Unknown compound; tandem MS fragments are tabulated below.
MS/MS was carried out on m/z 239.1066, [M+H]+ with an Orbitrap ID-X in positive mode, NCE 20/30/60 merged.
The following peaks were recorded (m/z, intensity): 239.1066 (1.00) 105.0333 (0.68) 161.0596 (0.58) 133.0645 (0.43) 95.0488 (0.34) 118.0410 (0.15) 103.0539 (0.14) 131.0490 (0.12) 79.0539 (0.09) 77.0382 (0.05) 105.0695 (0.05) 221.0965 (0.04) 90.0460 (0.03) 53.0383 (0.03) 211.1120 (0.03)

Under [M+H]+, neutral M equals 239.1066 - 1.0073 = 238.0993 Da.
Within 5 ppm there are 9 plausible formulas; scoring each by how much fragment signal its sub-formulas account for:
C16H14O2 -0.2 ppm, 100%
C7H16FN4O2P -0.7 ppm, 74%
C6H12F2N6O2 +1.4 ppm, 98%
C8H16ClFN4O -1.4 ppm, 51%
C11H15ClN4 +3.4 ppm, 59%
Formula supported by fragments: C16H14O2, -0.2 ppm, RDBE 10.
Annotated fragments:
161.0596 C10H9O2+, loss of benzene (C6H6)
133.0645 C9H9O+, loss of C7H6O
131.0490 C9H7O+, loss of C7H8O
118.0410 C8H6O+, loss of C8H9O
105.0333 C7H5O+, loss of C9H10O; benzoyl
103.0539 C8H7+, loss of C8H8O2
95.0488 C6H7O+, loss of C10H8O
Interpreted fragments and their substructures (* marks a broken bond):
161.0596 *C(=O)C=Cc1ccc(OC)cc1
133.0645 *C=Cc1ccc(OC)cc1
131.0490 *C=CC(=O)c1ccccc1
118.0410 *C=Cc1ccc(O*)cc1
Identify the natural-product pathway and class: Shikimates and Phenylpropanoids / Flavonoids / Chalcones
What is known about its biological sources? Ficus lyrata
What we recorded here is 4-Methoxychalcone, with formula C16H14O2 and SMILES COc1ccc(C=CC(=O)c2ccccc2)cc1.
